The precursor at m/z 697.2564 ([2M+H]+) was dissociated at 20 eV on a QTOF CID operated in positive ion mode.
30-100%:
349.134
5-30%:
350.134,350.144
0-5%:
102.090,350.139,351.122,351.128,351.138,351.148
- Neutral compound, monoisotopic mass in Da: 348.1256
- Formula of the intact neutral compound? C16H20N4O3S
- Annotated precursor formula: C32H41N8O6S2+
- functional_groups: methoxy, urea, benzene ring
- Library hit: 3-{5-[(3-methoxyphenyl)methyl]-1,3,4-thiadiazol-2-yl}-1-[(oxolan-2-yl)methyl]urea
- Proposed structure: COc1cccc(Cc2nnc(NC(=O)NCC3CCCO3)s2)c1
